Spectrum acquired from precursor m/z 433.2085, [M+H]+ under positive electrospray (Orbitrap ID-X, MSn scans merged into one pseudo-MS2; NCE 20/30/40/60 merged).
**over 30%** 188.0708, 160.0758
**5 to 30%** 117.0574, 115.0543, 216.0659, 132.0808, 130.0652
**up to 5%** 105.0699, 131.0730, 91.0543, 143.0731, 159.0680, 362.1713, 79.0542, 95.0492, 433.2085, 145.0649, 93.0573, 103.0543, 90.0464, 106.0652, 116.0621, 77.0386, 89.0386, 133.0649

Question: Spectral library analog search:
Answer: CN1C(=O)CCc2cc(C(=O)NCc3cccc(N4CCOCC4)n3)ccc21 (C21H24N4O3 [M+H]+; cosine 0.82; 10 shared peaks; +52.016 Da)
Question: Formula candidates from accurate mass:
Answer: C27H26F2N2O (-0.2 ppm), C21H28N4O6 (+0.8 ppm), C16H37ClN4O3S2 (+3.8 ppm), C17H27F3N8S (-4.5 ppm), C21H31ClF2N2O3 (+4.9 ppm); 73 CHNOPSFCl formulas within 5 ppm
Question: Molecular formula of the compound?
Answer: C21H28N4O6
Question: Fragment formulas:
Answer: 216.0659 C12H10NO3+, 188.0708 C11H10NO2+, 160.0758 C10H10NO+, 117.0574 C8H7N+, 115.0543 C9H7+
Question: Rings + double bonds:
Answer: 10
Question: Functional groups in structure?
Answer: carboxylic acid; amide; primary amine; aniline nitrogen; benzene ring
Question: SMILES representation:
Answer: Cc1c(CC(=O)NCCCCC(NC(=O)C(C)N)C(=O)O)c(=O)oc2cc(N)ccc12
Question: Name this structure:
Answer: D-Ala-Lys-AMCA
